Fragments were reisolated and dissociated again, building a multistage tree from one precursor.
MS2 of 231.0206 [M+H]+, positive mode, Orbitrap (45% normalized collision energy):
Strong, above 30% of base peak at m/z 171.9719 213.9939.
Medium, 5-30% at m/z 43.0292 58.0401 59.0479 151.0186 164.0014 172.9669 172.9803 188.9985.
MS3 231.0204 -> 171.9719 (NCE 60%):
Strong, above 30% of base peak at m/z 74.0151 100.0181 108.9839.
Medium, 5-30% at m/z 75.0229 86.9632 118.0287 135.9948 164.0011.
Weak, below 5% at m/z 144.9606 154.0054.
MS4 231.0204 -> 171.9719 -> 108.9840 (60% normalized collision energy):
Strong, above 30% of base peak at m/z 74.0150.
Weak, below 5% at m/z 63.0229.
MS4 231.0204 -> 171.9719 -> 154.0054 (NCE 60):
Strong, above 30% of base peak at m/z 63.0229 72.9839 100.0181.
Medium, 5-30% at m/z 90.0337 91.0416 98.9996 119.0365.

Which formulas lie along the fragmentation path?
C8H9Cl2N4+ -(CH5N3)-> C7H4Cl2N+ -(CH2ClN)-> C6H2Cl+
1. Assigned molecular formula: C8H8Cl2N4
2. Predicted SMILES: NC(N)=NN=Cc1cccc(Cl)c1Cl
